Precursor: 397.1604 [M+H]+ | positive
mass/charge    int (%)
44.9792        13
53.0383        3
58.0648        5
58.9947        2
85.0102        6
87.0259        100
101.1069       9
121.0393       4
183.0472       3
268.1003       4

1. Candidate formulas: C16H26F2N2O5S (+0.2 ppm), C22H24F4S (-0.9 ppm), C21H29ClO3S (+1.3 ppm), C19H28N2O3S2 (-2.6 ppm), C22H22ClFN4 (+3.6 ppm); 68 CHNOPSFCl formulas within 5 ppm
2. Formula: C19H28N2O3S2
3. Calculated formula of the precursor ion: C19H29N2O3S2+
4. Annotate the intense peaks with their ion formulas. 101.1069 C5H13N2+, 87.0259 C4H7S+, 85.0102 C4H5S+, 58.0648 C3H8N+, 44.9792 CHS+
5. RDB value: 7
6. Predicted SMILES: CS(=O)(=O)c1ccc(CCC(=O)N2CCCN(C3CCSC3)CC2)cc1
7. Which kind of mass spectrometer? Orbitrap ID-X
8. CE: NCE 60
